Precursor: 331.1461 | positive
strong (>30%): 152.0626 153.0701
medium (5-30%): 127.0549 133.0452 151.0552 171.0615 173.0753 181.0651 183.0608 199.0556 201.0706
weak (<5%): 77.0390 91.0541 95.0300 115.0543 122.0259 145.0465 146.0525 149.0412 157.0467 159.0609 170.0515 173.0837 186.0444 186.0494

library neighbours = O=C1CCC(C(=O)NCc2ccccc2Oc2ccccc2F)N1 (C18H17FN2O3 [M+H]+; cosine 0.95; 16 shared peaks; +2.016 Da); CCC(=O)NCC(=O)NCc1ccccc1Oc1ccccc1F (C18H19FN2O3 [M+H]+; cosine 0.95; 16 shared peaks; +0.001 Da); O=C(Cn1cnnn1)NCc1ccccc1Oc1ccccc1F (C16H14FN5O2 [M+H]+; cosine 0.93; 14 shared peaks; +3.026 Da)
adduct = [M+H]+
neutral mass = 330.1380
formula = C18H19FN2O3
fragments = 199.0556 C13H8FO+, 183.0608 C13H8F+, 181.0651 C13H9O+, 153.0701 C12H9+, 152.0626 C12H8+
name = 2-acetamido-N-{[2-(2-fluorophenoxy)phenyl]methyl}propanamide
smiles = CC(=O)NC(C)C(=O)NCc1ccccc1Oc1ccccc1F
instrument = Bruker timsTOF Pro 2
collision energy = 60 eV
ccs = 248.5
